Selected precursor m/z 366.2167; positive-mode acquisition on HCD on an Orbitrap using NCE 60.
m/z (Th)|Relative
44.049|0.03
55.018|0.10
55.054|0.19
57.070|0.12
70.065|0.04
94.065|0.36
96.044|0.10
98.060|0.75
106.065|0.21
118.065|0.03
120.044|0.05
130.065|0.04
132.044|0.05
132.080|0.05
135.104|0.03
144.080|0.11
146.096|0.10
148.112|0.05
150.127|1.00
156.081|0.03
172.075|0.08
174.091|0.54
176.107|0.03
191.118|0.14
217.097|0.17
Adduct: [M+H]+
Formula: C22H27N3O2
Fragments: 174.091 C11H12NO+; 150.127 C10H16N+; 98.060 C5H8NO+
Smiles: CC(C)(C)c1ccc(NC(=O)NCC2CC(=O)N(c3ccccc3)C2)cc1
